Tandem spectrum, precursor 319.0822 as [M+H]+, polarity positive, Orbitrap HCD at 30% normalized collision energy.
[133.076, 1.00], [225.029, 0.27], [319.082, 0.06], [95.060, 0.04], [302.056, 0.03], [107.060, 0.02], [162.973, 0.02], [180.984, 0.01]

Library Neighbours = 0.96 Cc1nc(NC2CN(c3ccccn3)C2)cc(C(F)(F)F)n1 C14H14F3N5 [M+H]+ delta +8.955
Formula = C15H12F2N4S
Groups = benzene ring; pyridine; thiazole; aryl fluoride
Smiles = Fc1cc(F)c2nc(NC3CN(c4ccccn4)C3)sc2c1
